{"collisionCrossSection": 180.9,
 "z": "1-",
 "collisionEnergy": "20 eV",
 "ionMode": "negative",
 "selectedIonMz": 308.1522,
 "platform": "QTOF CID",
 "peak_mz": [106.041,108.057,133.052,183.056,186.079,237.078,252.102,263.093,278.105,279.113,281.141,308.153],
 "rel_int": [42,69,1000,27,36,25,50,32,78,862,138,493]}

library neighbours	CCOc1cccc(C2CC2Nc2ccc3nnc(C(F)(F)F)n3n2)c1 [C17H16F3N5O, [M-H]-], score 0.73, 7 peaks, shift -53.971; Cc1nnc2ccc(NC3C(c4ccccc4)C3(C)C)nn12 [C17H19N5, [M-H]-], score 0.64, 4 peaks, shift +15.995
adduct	[M-H]-
candidate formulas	C17H19N5O (+1.7 ppm), C9H23N7O3S (+3.8 ppm), C14H25F2NO2S (+6.7 ppm), C11H24ClN5O3 (+8.8 ppm), C14H29ClNO2P (-9.6 ppm); 21 CHNOPSFCl formulas within 10 ppm
formula	C17H19N5O
neutral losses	CHN (hydrogen cyanide) to 281.141
groups	benzene ring
smiles	CCOc1ccc(C2CC2Nc2ccc3nnc(C)n3n2)cc1
name	N-[(1R,2S)-2-(4-ethoxyphenyl)cyclopropyl]-3-methyl-[1,2,4]triazolo[4,3-b]pyridazin-6-amine
